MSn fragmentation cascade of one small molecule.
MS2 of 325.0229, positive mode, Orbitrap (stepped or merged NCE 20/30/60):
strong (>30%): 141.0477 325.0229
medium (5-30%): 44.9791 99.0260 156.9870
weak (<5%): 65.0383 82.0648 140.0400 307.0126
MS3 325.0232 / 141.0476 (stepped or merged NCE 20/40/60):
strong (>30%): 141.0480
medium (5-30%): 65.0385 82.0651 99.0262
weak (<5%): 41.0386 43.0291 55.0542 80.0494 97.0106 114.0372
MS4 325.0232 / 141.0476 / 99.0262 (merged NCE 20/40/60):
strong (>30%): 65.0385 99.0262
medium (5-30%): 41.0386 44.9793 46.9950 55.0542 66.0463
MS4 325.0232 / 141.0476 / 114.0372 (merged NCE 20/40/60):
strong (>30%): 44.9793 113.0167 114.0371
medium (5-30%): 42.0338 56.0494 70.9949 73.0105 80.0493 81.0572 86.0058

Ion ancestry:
C14H14ClN2OS2+, minus C8H5ClOS gives C6H9N2S+, minus CH2N2 gives C5H7S+
C14H14ClN2OS2+, minus C8H5ClOS gives C6H9N2S+, minus CHN gives C5H8NS+
ADDUCT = [M+H]+
FORMULA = C14H13ClN2OS2
SMILES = O=C(CSc1ccc(Cl)cc1)Nc1nc2c(s1)CCC2
